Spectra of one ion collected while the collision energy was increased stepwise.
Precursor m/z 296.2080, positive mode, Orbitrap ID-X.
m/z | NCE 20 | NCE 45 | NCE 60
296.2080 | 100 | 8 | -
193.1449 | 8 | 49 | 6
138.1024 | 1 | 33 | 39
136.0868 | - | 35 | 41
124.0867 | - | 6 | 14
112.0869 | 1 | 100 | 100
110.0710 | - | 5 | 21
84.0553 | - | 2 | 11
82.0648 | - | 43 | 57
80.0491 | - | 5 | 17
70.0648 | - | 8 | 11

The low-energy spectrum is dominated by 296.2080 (C14H26N5O2+), the high-energy spectrum by 112.0869 (C5H10N3+).
adduct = [M+H]+
formula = C14H25N5O2
smiles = CCn1ccnc1N1CCN(CC(=O)NCCOC)CC1
name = 2-(4-(1-ethyl-1H-imidazol-2-yl)piperazin-1-yl)-N-(2-methoxyethyl)acetamide
